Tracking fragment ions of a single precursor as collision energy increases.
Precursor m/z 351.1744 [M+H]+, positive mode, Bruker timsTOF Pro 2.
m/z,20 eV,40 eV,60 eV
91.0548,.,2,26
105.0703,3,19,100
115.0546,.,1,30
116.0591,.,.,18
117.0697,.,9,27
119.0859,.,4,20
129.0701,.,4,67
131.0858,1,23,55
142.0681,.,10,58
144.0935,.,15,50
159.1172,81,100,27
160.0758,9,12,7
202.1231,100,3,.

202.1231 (C13H16NO+) rules the low-energy spectrum, and 105.0703 (C8H9+) rules the high-energy one.
FRAGMENTS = 202.1231 C13H16NO+; 160.0758 C10H10NO+; 159.1172 C12H15+; 144.0935 C11H12+; 131.0858 C10H11+; 129.0701 C10H9+; 119.0859 C9H11+; 117.0697 C9H9+
FORMULA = C18H26N2O3S
SMILES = Cc1ccc(C2CC(C)N(C(=O)N(C)C3CCS(=O)(=O)C3)C2)cc1
NAME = N-(1,1-dioxo-1lambda6-thiolan-3-yl)-N,2-dimethyl-4-(4-methylphenyl)pyrrolidine-1-carboxamide
